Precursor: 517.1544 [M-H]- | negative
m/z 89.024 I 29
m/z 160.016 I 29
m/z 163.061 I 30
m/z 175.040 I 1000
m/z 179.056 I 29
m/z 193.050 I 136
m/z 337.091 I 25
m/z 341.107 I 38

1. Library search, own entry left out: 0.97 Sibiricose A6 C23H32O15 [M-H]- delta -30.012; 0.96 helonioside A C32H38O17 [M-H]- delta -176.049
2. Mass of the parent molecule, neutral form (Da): 518.1636
3. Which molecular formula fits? C22H30O14
4. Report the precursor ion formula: C22H29O14-
5. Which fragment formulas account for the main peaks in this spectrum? 341.107 C12H21O11-, 193.050 C10H9O4-, 175.040 C10H7O3-
6. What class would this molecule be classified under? Hydroxycinnamic acids and derivatives
7. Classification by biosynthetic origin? Shikimates and Phenylpropanoids; Phenylpropanoids (C6-C3)
8. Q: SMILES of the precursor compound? COc1cc(C=CC(=O)OC2C(O)C(CO)OC2(CO)OC2OC(CO)C(O)C(O)C2O)ccc1O
9. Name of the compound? Sibiricose A5
10. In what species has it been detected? Polygala tenuifolia, Polygala sibirica and 1 more
11. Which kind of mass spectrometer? Orbitrap ID-X
12. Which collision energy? NCE 30%
